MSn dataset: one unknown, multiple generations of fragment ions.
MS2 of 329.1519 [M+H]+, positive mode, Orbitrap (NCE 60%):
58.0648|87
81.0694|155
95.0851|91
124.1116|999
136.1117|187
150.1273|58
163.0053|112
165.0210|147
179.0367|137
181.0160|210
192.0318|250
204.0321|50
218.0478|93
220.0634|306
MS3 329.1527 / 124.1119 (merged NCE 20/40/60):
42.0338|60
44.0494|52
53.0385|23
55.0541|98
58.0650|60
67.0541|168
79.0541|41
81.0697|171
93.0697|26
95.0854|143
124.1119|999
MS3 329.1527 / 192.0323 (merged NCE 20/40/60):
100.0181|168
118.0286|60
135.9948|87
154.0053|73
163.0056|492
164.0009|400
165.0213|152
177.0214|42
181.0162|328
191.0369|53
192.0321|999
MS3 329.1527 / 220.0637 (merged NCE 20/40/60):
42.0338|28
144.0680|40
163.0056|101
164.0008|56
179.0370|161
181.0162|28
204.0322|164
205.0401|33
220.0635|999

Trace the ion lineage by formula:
C18H22ClN4+, minus C10H8ClN3 gives C8H14N+
C18H22ClN4+, minus C9H15N gives C9H7ClN3+
C18H22ClN4+, minus C7H11N gives C11H11ClN3+
Q: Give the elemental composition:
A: C18H21ClN4
Q: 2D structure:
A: C1C(N2CC3CCCC3C2)CN1c1cnc2cc(Cl)ccc2n1
